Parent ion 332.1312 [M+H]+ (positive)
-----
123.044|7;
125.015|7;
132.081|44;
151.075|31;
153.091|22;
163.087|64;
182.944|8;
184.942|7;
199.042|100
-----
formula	C18H21NO3S
precursor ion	C18H22NO3S+
smiles	c1cc(S(=O)(=O)N2CCc3ccccc3C2)cc(C)c1OCC
instrument	Orbitrap ID-X
collision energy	30% (normalized)
